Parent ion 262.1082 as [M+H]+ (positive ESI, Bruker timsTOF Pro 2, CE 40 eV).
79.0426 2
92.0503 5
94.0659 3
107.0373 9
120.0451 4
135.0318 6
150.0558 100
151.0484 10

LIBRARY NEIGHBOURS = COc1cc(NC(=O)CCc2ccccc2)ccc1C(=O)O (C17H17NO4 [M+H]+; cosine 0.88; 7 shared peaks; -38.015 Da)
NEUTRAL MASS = 261.1001
CANDIDATE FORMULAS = C11H16FNO5 (-1.3 ppm), C15H11N5 (-2.0 ppm), C6H17ClFN5O3 (+2.0 ppm), C14H15NO4 (+3.1 ppm); 19 CHNOPSFCl formulas within 10 ppm
FORMULA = C14H15NO4
GROUPS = carboxylic acid; amide; methoxy; benzene ring
SMILES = COc1cc(NC(=O)C2CC=CC2)ccc1C(=O)O
NAME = 4-(cyclopent-3-ene-1-amido)-2-methoxybenzoic acid
